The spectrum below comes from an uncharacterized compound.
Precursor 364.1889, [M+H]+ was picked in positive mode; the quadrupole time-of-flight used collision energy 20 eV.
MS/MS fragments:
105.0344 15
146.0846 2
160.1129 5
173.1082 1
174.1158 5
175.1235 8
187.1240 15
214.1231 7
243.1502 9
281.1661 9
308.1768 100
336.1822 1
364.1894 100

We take [M+H]+, so the intact neutral weighs 364.1889 - 1.0073 = 363.1816 Da.
50 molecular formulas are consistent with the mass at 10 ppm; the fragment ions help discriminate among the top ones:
C16H22FN7O2 -0.8 ppm, 99%
C17H26N5O2P -2.2 ppm, 99%
C19H21N7O +2.4 ppm, 100%
C18H26ClN5O -2.7 ppm, 94%
Parsimony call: C19H21N7O (+2.4 ppm, RDBE 13) beats C16H22FN7O2, which covers the fragments equally but needs more heteroatom kinds.
Subformula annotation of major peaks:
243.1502 C15H19N2O+, loss of C4H3N5
214.1231 C14H16NO+, loss of C5H6N6
187.1240 C12H15N2+, loss of C7H7N5O
175.1235 C11H15N2+, loss of C8H7N5O
174.1158 C11H14N2+, loss of C8H8N5O
160.1129 C11H14N+, loss of C8H8N6O
105.0344 C7H5O+, loss of C12H17N7; benzoyl
The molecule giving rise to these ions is c12ccc(N3CC4CCCC4(CNC(=O)c4ccccc4)C3)nn1nnn2 (C19H21N7O).
